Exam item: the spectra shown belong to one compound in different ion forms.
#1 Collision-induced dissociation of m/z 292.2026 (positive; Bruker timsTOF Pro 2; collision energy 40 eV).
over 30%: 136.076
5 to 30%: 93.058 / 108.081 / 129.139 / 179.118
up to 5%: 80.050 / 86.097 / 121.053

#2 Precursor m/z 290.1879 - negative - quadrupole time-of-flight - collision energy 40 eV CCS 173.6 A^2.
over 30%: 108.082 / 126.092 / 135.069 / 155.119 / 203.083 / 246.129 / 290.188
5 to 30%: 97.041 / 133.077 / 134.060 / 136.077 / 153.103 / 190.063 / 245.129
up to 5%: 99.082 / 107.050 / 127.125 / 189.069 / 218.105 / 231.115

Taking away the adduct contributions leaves 291.1953 from 292.2026 as [M+H]+, 291.1952 from 290.1879 as [M-H]-.
Formula	C16H25N3O2
Fragments	from the [M+H]+ precursor, 179.118 C10H15N2O+, 136.076 C8H10NO+, 129.139 C7H17N2+, 108.081 C7H10N+, 93.058 C6H7N+
Smiles	CC(C)CC1C(=O)NCCN1C(=O)c1cc[nH]c1C(C)C
